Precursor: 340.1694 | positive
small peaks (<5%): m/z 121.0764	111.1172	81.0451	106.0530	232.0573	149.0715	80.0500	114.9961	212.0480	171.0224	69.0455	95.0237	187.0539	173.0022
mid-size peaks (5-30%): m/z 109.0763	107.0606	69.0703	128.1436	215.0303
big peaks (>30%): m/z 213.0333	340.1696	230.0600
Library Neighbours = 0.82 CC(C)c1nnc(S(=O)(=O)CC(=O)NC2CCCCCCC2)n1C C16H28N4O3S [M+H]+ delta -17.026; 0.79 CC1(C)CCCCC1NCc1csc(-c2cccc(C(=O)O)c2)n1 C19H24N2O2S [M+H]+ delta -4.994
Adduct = [M+H]+
Formula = C16H25N3O3S
Fragments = 128.1436 C8H18N+; 111.1172 C8H15+; 109.0763 C6H9N2+; 107.0606 C6H7N2+; 69.0703 C5H9+
Smiles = O=C(CS(=O)(=O)c1nccn1C1CC1)NC1CCCCCCC1
Instrument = Bruker timsTOF Pro 2
Collision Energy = stepped 20/40/60 eV
Ccs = 184.0
